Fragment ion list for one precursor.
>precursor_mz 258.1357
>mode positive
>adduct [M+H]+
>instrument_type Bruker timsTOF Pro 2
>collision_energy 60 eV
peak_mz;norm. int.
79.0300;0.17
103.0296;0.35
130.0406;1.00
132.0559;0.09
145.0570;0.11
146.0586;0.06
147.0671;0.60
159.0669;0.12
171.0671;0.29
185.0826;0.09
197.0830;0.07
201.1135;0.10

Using [M+H]+, the arithmetic 258.1357 - 1.0073 gives 257.1284 Da for M.
Mass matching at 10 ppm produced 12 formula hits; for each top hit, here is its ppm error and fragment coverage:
C10H16FN5O2 -1.5 ppm, 63%
C13H15N5O +3.0 ppm, 96%
C11H20N3O2P -3.5 ppm, 47%
C12H20ClN3O -4.1 ppm, 47%
Given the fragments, C13H15N5O is the most plausible formula (+3.0 ppm; RDBE 9).
Annotated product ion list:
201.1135 C11H13N4+, loss of C2H3NO
185.0826 C10H9N4+, loss of C3H7NO
171.0671 C9H7N4+, loss of C4H9NO
159.0669 C8H7N4+, loss of C5H9NO
147.0671 C7H7N4+, loss of C6H9NO
132.0559 C7H6N3+, loss of C6H10N2O
130.0406 C7H4N3+, loss of C6H12N2O
Identified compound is 4,4-dimethyl-3-({pyrido[2,3-b]pyrazin-6-yl}amino)pyrrolidin-2-one; C13H15N5O; c1cc2nccnc2nc1NC1C(=O)NCC1(C)C
